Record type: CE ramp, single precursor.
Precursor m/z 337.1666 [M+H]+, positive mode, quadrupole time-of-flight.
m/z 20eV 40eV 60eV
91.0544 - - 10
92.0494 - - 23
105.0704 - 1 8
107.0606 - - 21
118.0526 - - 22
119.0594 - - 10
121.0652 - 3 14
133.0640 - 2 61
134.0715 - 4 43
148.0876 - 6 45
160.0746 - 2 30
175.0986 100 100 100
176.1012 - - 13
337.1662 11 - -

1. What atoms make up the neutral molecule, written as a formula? C19H20N4O2
2. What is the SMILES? COc1cccc(CCC(=O)Nc2ccccc2-c2nncn2C)c1
